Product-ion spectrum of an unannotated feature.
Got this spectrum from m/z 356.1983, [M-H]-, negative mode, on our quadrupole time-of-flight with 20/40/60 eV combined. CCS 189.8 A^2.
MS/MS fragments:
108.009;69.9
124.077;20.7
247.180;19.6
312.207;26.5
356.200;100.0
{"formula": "C20H27N3O3", "smiles": "O=C(NC1CN(C(=O)Cc2ccon2)CC2(CCC2)C1)C1C2CCCC21"}
